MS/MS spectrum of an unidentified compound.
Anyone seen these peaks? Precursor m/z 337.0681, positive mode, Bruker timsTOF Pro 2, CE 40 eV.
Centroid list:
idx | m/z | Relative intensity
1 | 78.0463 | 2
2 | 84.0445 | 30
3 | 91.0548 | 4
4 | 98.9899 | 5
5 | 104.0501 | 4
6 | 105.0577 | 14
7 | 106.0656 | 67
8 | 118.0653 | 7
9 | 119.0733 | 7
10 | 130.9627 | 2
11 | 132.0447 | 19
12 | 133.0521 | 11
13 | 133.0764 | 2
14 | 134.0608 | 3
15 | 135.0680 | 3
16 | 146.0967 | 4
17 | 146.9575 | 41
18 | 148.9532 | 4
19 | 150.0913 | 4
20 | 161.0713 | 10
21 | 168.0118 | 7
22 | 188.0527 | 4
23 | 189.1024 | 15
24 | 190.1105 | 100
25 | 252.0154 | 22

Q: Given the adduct [M+H]+, what is the neutral mass? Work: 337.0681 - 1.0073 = 336.0608 Da.
For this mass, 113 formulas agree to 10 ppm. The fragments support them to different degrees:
C14H16Cl2F2N2O +0.1 ppm, 96%
C13H16ClF2N2O2P +0.7 ppm, 96%
C15H16N2O3S2 +1.8 ppm, 99%
Since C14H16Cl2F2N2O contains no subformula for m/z 130.9627, and C15H16N2O3S2 yields C4H3OS2+, the latter is preferred.
Given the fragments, C15H16N2O3S2 is the most plausible formula (+1.8 ppm; RDBE 9).
Major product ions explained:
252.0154 C11H10NO2S2+, loss of C4H7NO
190.1105 C11H14N2O+, loss of C4H3O2S2
189.1024 C11H13N2O+, loss of C4H4O2S2
146.9575 C4H3O2S2+, loss of C11H14N2O
132.0447 C8H6NO+, loss of C7H11NO2S2
106.0656 C7H8N+, loss of C8H9NO3S2
84.0445 C4H6NO+, loss of C11H11NO2S2
The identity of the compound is O=C(Cc1ccc(NS(=O)(=O)c2cccs2)cc1)N1CCC1, formula C15H16N2O3S2.
